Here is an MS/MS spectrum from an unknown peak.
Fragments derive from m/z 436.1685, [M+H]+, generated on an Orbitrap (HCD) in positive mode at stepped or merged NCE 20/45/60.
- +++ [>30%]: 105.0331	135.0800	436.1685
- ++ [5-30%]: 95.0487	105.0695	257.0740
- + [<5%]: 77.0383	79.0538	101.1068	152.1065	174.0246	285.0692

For [M+H]+ the neutral molecule weighs 436.1685 - 1.0073 = 435.1612.
Of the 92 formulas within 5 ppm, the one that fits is C24H25N3O3S (-1.0 ppm, RDBE 14).
What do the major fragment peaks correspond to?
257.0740 C14H13N2OS+, loss of C10H13NO2
135.0800 C9H11O+, loss of C15H15N3O2S
105.0695 C8H9+, loss of C16H17N3O3S
105.0331 C7H5O+, loss of C17H21N3O2S; benzoyl
95.0487 C6H7O+, loss of C18H19N3O2S
77.0383 C6H5+, loss of C18H21N3O3S; phenyl
Putative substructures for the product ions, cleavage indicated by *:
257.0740 *C1CCCc2sc(NC(=O)c3ccccc3)nc21
135.0800 *CCc1ccccc1OC
105.0695 *CCc1ccccc1*
105.0331 *C(=O)c1ccccc1
Annotation: COc1ccccc1CCNC(=O)C1CCCc2sc(NC(=O)c3ccccc3)nc21, C24H25N3O3S
